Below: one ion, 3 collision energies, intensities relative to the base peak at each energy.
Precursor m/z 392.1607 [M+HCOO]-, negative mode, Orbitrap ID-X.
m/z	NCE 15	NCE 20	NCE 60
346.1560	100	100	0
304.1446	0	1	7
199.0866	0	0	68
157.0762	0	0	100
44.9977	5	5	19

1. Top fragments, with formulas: 346.1560 C21H20N3O2-
2. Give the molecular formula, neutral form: C21H21N3O2
3. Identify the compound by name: 7-ACETAMIDO-2-METHYL-N-(1-PHENYLETHYL)QUINOLINE-5-CARBOXAMIDE
4. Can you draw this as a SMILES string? CC(=O)Nc1cc(C(=O)NC(C)c2ccccc2)c2ccc(C)nc2c1
